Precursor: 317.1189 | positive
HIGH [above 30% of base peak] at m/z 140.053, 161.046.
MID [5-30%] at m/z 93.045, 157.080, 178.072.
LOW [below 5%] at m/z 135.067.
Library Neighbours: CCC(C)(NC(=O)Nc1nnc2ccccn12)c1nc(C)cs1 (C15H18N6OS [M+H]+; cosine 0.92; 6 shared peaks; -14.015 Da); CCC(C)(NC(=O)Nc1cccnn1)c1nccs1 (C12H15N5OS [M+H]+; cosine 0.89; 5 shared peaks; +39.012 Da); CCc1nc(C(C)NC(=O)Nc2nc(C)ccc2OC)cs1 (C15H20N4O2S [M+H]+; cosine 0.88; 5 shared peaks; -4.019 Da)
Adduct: [M+H]+
Candidate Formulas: C15H22Cl2N2O (+2.2 ppm), C13H21ClN4OS (-2.6 ppm), C8H15F3N6O4 (+3.0 ppm), C14H16N6OS (+3.1 ppm); 59 CHNOPSFCl formulas within 10 ppm
Formula: C14H16N6OS
Fragments: 161.046 C7H5N4O+, 157.080 C7H13N2S+, 140.053 C7H10NS+
Smiles: Cc1csc(C(C)(C)NC(=O)Nc2nnc3ccccn23)n1
Instrument: Bruker timsTOF Pro 2
Collision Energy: 20/40/60 eV combined
Ccs: 175.6
